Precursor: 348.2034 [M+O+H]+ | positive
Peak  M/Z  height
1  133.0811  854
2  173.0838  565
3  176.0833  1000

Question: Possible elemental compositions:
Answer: C9H27ClFN9O (+0.3 ppm), C17H25N5O2 (+1.2 ppm), C12H28F3N5S (-1.6 ppm), C11H27F2N5O4 (-5.7 ppm), C9H26FN7O5 (+9.9 ppm); 17 CHNOPSFCl formulas within 10 ppm
Question: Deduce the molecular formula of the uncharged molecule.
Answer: C17H25N5O2
Question: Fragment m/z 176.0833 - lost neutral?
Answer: C8H16N2O2
Question: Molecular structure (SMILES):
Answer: CN1CCN(c2ncc3c(n2)CCN(C(=O)OC2CCC2)C3)CC1
Question: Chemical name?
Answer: cyclobutyl 2-(4-methylpiperazin-1-yl)-5H,6H,7H,8H-pyrido[4,3-d]pyrimidine-6-carboxylate
Question: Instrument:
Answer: Bruker timsTOF Pro 2
Question: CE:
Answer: 60 eV
Question: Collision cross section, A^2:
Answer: 196.3
